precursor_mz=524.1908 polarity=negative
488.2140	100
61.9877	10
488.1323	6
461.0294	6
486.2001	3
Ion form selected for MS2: [M+Cl]-. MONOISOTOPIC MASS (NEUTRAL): 489.2239. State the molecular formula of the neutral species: C26H30F3N3O3. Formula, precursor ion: C26H30ClF3N3O3-. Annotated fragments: 488.2140 C26H29F3N3O3-. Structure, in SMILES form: CC1CC(n2c(Nc3ccc(OC(F)(F)F)cc3)nc3cc(CCC(=O)O)ccc32)CC(C)(C)C1. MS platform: Orbitrap ID-X. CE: 20% (normalized).
